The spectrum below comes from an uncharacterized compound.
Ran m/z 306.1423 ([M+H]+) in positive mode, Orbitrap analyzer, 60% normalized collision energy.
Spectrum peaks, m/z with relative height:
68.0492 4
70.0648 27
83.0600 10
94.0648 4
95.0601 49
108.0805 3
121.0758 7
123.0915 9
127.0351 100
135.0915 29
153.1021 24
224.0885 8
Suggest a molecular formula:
C16H17F2N3O
Substructures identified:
amide, benzene ring, pyrazole, aryl fluoride
Proposed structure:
c1(C)cnn(CC2CN(C(=O)Cc3ccc(F)cc3F)C2)c1
